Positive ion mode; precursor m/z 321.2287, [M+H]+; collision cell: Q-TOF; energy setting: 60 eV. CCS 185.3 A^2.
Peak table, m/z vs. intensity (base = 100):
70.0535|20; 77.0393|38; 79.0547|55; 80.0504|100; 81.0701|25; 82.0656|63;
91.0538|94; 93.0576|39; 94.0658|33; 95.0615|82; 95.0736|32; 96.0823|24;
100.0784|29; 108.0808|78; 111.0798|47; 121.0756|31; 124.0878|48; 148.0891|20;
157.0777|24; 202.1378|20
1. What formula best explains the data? C17H28N4O2
2. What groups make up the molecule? amide, methoxy, secondary amine, piperidine, pyrazole
3. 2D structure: COCCn1nc(C)c(NC(=O)C2CC2C2CCNCC2)c1C
